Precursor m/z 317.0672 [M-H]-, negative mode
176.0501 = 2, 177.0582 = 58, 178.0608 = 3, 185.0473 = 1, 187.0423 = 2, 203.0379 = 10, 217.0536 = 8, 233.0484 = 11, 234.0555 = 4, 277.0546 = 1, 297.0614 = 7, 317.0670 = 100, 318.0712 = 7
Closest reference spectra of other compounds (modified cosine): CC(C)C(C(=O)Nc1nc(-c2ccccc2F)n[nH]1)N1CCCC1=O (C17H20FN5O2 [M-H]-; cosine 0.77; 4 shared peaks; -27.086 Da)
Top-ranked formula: C12H10F4N4O2
Can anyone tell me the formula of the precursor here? C12H9F4N4O2-
Which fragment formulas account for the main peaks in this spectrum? 233.0484 C10H6FN4O2-; 203.0379 C9H4FN4O-; 177.0582 C8H6FN4-
Name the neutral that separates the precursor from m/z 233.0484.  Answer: C2H3F3
Note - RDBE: 8
Functional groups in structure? amide, benzene ring, trifluoromethyl, aryl fluoride
What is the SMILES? O=C(COCC(F)(F)F)Nc1nc(-c2ccccc2F)n[nH]1
Name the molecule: N-[3-(2-fluorophenyl)-1H-1,2,4-triazol-5-yl]-2-(2,2,2-trifluoroethoxy)acetamide
Instrument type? Bruker timsTOF Pro 2
Energy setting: stepped 20/40/60 eV
CCS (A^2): 167.3
